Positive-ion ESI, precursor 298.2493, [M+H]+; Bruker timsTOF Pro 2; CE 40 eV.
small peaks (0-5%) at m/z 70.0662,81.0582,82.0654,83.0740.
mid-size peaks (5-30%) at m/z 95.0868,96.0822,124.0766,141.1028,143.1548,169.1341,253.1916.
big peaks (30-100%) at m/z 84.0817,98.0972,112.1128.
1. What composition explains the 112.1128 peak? C7H14N+
2. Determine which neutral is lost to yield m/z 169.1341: C7H15NO
3. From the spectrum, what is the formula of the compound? C16H31N3O2
4. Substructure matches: alcohol, tertiary amine, urea
5. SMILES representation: CN(CC1(N(C)C)CCC1)C(=O)NC1CCCC1CCO
6. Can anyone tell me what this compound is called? 3-{[1-(dimethylamino)cyclobutyl]methyl}-1-[2-(2-hydroxyethyl)cyclopentyl]-3-methylurea
